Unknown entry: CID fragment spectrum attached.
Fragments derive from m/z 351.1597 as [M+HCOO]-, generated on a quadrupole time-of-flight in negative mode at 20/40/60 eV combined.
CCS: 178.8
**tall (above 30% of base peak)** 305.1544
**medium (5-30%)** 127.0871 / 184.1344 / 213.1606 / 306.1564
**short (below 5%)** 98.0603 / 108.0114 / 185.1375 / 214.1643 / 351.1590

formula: C13H26N2O4S
smiles: CCS(=O)(=O)N1CCCC(C(=O)NC(C)(C)CCO)C1
